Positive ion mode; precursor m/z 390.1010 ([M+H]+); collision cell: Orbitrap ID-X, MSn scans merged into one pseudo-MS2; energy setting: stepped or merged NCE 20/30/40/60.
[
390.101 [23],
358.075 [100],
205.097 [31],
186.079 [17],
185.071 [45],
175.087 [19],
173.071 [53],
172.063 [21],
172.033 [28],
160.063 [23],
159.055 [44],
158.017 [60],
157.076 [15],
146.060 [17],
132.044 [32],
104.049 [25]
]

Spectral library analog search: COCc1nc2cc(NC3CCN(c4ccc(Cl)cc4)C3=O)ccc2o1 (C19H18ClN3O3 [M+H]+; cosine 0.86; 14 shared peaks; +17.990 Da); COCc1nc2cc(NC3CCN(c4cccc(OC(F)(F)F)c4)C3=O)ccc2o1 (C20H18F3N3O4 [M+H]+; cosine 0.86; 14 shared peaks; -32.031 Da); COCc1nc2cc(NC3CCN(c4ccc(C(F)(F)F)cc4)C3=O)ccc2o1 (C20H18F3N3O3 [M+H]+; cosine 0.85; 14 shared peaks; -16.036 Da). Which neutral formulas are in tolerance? C18H17FN3O4P (-0.9 ppm), C19H17ClFN3O3 (-1.3 ppm), C13H25Cl2N3O4S (-1.4 ppm), C14H20ClF4N3OS (-3.7 ppm); 75 CHNOPSFCl formulas within 5 ppm. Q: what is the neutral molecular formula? C19H17ClFN3O3. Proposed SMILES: COCc1nc2cc(NC3CCN(c4ccc(F)c(Cl)c4)C3=O)ccc2o1.
